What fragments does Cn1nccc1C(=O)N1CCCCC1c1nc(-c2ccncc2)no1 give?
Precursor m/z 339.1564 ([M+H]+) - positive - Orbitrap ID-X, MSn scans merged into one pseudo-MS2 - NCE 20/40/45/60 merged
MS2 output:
(339.1561 100) (C17H19N6O2+) | (109.0395 95) (C5H5N2O+) | (105.0446 54) (C6H5N2+) |
(54.0338 30) (C3H4N+) | (148.0504 21) (C7H6N3O+) | (51.0229 18) (C4H3+) |
(121.0395 15) (C6H5N2O+) | (192.1131 10) (C10H14N3O+)
